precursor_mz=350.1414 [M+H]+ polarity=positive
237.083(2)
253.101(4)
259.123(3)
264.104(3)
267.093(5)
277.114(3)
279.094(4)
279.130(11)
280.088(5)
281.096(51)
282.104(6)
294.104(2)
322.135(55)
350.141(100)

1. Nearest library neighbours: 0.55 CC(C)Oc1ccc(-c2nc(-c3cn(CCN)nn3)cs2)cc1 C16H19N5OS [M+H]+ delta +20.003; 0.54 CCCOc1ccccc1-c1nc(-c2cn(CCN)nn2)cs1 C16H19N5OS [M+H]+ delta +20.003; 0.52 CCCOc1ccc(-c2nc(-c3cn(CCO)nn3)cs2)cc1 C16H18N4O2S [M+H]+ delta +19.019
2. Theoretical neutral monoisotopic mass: 349.1339
3. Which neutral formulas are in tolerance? C19H16FN5O (+0.7 ppm), C12H22F3NO7 (-2.0 ppm), C18H20FNO5 (+4.5 ppm); 33 CHNOPSFCl formulas within 5 ppm
4. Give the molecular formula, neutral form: C19H16FN5O
5. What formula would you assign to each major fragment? 280.088 C16H11FN3O+
6. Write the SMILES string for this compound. Cc1c(-c2ccc3c(c2)CN(C2CC2)C3=O)nnn1-c1cccnc1F
7. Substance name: CFMTI
8. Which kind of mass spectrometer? Orbitrap ID-X
9. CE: NCE 20
